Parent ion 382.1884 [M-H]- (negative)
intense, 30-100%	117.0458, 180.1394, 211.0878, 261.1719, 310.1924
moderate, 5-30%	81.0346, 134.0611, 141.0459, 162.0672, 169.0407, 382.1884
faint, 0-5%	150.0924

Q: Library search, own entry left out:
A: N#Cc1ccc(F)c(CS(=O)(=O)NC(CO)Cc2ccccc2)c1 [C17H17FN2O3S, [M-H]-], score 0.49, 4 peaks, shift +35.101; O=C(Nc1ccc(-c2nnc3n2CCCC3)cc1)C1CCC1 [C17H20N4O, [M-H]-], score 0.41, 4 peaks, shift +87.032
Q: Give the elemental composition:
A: C20H25N5O3
Q: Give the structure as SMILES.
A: CC1CCCN(C(=O)C(Cc2cn(-c3cncc(C(=O)O)c3)nn2)C2CC2)C1
Q: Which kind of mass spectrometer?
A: Orbitrap ID-X, MSn scans merged into one pseudo-MS2
Q: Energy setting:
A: merged NCE 20/30/40/60
